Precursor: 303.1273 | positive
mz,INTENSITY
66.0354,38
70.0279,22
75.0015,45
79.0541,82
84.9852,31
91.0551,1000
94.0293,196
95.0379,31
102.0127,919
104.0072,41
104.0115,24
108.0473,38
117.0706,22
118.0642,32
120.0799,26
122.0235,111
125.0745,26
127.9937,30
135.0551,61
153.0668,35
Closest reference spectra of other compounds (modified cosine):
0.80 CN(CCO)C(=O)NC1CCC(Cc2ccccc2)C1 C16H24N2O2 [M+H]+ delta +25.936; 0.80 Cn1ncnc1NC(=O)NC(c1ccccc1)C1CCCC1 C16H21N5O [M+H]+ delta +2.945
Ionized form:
[M+H]+
Elemental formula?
C15H18N4OS
Annotated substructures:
urea; benzene ring
Best-matching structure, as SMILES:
C1CCCC1C(NC(=O)Nc1nncs1)c1ccccc1
Name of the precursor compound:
1-[cyclopentyl(phenyl)methyl]-3-(1,3,4-thiadiazol-2-yl)urea
Instrument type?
Bruker timsTOF Pro 2
CE:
60 eV
CCS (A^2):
174.1
